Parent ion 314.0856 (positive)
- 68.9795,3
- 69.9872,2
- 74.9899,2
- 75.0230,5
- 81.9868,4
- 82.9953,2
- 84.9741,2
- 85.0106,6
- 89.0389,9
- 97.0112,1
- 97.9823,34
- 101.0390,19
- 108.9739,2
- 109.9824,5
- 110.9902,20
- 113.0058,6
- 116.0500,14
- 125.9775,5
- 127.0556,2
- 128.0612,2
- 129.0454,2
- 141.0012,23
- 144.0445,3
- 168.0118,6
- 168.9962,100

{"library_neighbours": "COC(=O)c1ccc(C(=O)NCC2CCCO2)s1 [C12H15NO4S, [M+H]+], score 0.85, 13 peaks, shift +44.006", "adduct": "[M+H]+", "formula": "C17H15NO3S", "fragments": "168.9962 C7H5O3S+; 141.0012 C6H5O2S+; 110.9902 C5H3OS+; 101.0390 C8H5+; 97.9823 C4H2OS+", "smiles": "C#Cc1cccc(N(CC)C(=O)c2ccc(C(=O)OC)s2)c1", "instrument": "Bruker timsTOF Pro 2", "collision_energy": "60 eV"}
